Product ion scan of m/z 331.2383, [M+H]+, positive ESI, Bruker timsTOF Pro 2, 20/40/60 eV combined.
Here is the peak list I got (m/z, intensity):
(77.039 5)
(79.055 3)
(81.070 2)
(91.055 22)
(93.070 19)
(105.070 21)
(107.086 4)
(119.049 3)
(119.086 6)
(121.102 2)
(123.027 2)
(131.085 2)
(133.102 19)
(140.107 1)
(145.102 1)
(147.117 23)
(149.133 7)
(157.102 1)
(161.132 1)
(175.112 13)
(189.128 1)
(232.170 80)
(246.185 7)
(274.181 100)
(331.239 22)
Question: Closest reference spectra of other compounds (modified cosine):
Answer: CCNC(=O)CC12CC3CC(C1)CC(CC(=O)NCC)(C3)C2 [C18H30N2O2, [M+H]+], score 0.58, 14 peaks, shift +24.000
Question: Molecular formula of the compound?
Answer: C20H30N2O2
Question: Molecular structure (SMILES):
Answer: O=C(CC12CC3CC(C1)CC(CC(=O)NC1CC1)(C3)C2)NC1CC1
Question: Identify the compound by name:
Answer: N-cyclopropyl-2-{3-[(cyclopropylcarbamoyl)methyl]adamantan-1-yl}acetamide
